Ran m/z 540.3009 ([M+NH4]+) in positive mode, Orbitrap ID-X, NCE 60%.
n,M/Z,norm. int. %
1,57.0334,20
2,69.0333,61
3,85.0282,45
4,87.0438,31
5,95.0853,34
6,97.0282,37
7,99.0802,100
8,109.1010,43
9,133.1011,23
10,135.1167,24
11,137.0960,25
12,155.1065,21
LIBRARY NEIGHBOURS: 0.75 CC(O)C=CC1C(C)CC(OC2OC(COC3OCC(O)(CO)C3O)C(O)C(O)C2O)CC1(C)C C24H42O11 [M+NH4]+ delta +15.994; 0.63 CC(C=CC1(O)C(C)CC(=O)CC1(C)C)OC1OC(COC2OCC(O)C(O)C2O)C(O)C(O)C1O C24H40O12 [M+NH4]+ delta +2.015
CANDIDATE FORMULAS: C24H42O12 (-1.1 ppm), C35H39O2P (-3.2 ppm), C18H39Cl2F3N10 (-3.4 ppm), C21H37ClF2N8O3 (+4.9 ppm); 129 CHNOPSFCl formulas within 5 ppm
FORMULA: C24H42O12
GROUPS: alcohol; glycoside
SMILES: CC1CCC2(O1)C(C)(C)CC(OC1OC(COC3OCC(O)(CO)C3O)C(O)C(O)C1O)CC2(C)O
